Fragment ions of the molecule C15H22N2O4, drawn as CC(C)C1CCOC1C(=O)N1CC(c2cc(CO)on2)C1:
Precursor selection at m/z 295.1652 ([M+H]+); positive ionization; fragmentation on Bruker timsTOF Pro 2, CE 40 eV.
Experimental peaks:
**MAJOR** 113.097 [C7H13O+] 95.087 [C7H11+] 83.086 [C6H11+]
**MODERATE** 155.081 [C7H11N2O2+] 126.056 [C6H8NO2+] 69.071 [C5H9+]
**MINOR** 93.070 [C7H9+] 80.050 [C5H6N+] 77.039 [C6H5+] 71.050 [C4H7O+] 67.054 [C5H7+]
Ion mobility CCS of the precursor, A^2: 168.0
